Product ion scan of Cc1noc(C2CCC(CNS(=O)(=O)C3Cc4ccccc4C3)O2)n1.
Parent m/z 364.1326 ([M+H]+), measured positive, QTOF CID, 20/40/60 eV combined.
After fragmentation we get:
91.0543,0.137 = C7H7+
115.0546,0.320 = C9H7+
117.0703,1.000 = C9H9+
167.0822,0.045 = C8H11N2O2+
184.1090,0.211 = C8H14N3O2+
364.1335,0.295 = C17H22N3O4S+
Collision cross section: 177.6
